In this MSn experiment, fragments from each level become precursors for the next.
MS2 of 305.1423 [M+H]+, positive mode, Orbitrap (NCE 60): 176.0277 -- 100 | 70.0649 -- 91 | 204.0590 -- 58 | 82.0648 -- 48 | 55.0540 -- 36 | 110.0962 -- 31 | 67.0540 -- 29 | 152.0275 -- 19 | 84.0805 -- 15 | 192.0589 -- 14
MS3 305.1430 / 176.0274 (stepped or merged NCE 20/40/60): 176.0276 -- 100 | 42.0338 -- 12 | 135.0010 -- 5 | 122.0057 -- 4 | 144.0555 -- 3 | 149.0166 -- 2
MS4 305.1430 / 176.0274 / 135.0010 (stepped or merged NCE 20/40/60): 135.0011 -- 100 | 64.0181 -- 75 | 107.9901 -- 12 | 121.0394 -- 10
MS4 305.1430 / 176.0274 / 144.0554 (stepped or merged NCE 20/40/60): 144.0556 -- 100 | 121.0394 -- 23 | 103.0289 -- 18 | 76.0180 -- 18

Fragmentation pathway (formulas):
C15H21N4OS+, minus C7H15NO gives C8H6N3S+, minus C2H3N gives C6H3N2S+
C15H21N4OS+, minus C7H15NO gives C8H6N3S+, minus S gives C8H6N3+
Candidate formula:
C15H20N4OS
Enter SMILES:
c1nc(NC2CCN(C3CCOCC3)C2)c2sccc2n1
So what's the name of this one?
1-(oxan-4-yl)-N-{thieno[3,2-d]pyrimidin-4-yl}pyrrolidin-3-amine
